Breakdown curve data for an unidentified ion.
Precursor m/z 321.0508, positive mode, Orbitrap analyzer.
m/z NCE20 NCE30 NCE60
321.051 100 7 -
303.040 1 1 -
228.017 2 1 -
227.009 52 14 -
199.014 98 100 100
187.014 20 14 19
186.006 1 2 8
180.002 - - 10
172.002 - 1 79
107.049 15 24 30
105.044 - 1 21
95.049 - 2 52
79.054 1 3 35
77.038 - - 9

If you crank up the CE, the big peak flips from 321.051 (C15H11F2N2O2S+) to 199.014 (C8H5F2N2S+).
Adduct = [M+H]+
Fragments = 227.009 C9H5F2N2OS+, 199.014 C8H5F2N2S+, 187.014 C7H5F2N2S+, 172.002 C7H4F2NS+, 107.049 C7H7O+, 95.049 C6H7O+, 79.054 C6H7+
Formula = C15H10F2N2O2S
Smiles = O=C(COc1ccccc1)Nc1nc2c(F)cc(F)cc2s1
